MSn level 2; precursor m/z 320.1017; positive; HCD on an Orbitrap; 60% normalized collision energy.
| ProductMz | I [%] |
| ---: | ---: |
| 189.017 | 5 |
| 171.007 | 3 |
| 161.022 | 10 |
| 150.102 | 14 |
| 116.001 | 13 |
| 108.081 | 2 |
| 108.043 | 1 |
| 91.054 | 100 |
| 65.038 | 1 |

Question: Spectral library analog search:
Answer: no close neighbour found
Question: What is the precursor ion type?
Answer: [M+H]+
Question: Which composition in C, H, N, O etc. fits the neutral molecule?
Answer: C13H14ClN7O
Question: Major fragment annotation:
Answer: 171.007 C5H4ClN4O+; 150.102 C8H12N3+; 91.054 C7H7+
Question: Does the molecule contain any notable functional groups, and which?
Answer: amide; guanidine; benzene ring; aryl chloride
Question: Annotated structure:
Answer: NC(=NCc1ccccc1)NC(=O)c1nc(Cl)c(N)nc1N
Question: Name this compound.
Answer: Benzamil
